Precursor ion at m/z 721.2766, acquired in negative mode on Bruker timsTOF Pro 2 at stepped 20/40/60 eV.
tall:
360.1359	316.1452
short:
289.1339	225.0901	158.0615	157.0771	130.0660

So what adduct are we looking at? [2M-H]-
Neutral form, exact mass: 361.1426
Which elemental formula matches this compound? C21H19N3O3
Major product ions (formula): 360.1359 C21H18N3O3-, 316.1452 C20H18N3O-, 289.1339 C19H17N2O-
Enter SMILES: O=C(O)C1Cc2ccccc2CN1C(=O)c1cnn(Cc2ccccc2)c1
